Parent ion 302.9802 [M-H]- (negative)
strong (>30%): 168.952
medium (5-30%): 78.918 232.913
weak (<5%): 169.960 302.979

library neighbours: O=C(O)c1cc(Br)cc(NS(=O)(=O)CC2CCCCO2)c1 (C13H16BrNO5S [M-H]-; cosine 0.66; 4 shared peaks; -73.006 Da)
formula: C10H13BrN2O2S
groups: aniline nitrogen, sulfonamide, benzene ring, pyrrolidine, aryl bromide
smiles: O=S(=O)(Nc1ccc(Br)cc1)N1CCCC1
instrument: Orbitrap ID-X
collision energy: 45% (normalized)
